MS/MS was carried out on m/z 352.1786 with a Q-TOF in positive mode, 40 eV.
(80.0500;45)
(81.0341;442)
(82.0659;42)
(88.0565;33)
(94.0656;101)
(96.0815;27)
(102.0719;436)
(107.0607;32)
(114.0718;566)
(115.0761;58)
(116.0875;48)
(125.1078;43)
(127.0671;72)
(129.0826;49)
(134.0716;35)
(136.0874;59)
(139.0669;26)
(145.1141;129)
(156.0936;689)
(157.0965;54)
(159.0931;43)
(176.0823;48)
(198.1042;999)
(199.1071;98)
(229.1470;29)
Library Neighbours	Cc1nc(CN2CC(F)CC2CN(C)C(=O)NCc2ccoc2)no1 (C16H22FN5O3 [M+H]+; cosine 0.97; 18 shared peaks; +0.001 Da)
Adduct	[M+H]+
Formula	C16H22FN5O3
Fragments	198.1042 C9H13FN3O+, 156.0936 C7H11FN3+, 145.1141 C7H14FN2+, 136.0874 C7H10N3+, 127.0671 C6H8FN2+, 114.0718 C6H9FN+, 102.0719 C5H9FN+, 94.0656 C6H8N+
Smiles	CN(CC1CC(F)CN1Cc1noc(C)n1)C(=O)NCc1ccco1
